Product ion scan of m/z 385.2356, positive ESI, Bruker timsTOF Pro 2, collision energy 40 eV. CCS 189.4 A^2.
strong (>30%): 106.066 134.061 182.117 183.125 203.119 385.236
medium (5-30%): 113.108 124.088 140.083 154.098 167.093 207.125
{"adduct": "[M+H]+", "formula": "C20H28N6O2", "smiles": "O=C(C(C)c1cccnc1)N1CCC(N(C)Cc2cc(=O)[nH]c(N(C)C)n2)C1"}
